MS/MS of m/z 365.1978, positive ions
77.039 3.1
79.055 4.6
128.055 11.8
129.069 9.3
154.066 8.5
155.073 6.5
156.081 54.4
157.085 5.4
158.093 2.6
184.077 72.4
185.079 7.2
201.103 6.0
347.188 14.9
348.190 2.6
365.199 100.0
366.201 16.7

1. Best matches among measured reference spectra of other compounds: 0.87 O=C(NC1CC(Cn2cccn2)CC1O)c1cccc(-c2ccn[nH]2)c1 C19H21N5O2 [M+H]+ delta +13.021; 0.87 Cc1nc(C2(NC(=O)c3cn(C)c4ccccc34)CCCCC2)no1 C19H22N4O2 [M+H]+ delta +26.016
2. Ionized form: [M+H]+
3. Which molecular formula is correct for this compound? C21H24N4O2
4. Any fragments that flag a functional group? 77.039 = phenyl
5. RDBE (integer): 12
6. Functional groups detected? amide; alcohol; benzene ring; pyridine; pyrazole
7. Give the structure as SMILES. CCc1cnc2ccccc2c1C(=O)NC1CC(Cn2cccn2)CC1O
8. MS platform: Bruker timsTOF Pro 2
9. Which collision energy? 20/40/60 eV combined
10. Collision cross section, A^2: 185.6
